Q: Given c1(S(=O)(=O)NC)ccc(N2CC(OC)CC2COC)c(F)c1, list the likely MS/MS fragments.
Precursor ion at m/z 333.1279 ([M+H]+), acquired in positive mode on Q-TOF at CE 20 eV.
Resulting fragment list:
175.080:2 207.106:10 261.071:3 269.076:30 301.102:100 333.128:72
